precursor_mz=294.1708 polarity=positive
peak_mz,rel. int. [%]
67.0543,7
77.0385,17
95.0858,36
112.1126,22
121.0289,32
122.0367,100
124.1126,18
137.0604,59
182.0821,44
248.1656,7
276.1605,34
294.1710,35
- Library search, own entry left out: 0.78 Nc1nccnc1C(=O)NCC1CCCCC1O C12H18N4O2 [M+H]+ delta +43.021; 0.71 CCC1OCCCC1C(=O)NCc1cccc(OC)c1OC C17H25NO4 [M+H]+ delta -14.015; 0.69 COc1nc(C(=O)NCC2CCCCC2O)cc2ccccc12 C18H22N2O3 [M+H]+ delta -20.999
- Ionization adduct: [M+H]+
- So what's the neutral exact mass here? 293.1627
- Formulas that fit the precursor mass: C16H23NO4 (+2.8 ppm), C9H20FN7O3 (+8.0 ppm), C13H27NO4S (-8.7 ppm); 15 CHNOPSFCl formulas within 10 ppm
- Molecular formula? C16H23NO4
- functional_groups: amide; alcohol; methoxy; benzene ring
- Connectivity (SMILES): COc1ccccc1OCC(=O)NC1CCCC1(C)CO
- Which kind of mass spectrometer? Bruker timsTOF Pro 2
- Collision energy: 20/40/60 eV combined
- CCS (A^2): 165.6
